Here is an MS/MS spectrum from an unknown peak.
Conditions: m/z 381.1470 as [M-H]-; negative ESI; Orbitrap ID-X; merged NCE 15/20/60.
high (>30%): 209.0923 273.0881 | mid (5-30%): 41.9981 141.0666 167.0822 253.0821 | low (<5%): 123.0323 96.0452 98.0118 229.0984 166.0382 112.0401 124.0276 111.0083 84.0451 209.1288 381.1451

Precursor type [M-H]-; M(neutral) = 381.1470 + 1.0073 = 382.1543 Da.
Accurate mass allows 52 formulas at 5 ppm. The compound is C18H23FN2O6 (+0.7 ppm, 8 rings plus double bonds).
Subformula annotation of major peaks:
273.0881 C14H13N2O4-, loss of C4H9FO2
253.0821 C11H13N2O5-, loss of C7H9FO
209.0923 C10H13N2O3-, loss of C8H9FO3
167.0822 C8H11N2O2-, loss of C10H11FO4
141.0666 C6H9N2O2-, loss of C12H13FO4
123.0323 C6H5NO2-, loss of C12H17FNO4
41.9981 CNO-, loss of C17H22FNO5; cyanate
The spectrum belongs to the C18H23FN2O6 compound CC(C)C(NC(=O)OCc1ccccc1)C(=O)NC(CC(=O)O)C(=O)CF.
Spatial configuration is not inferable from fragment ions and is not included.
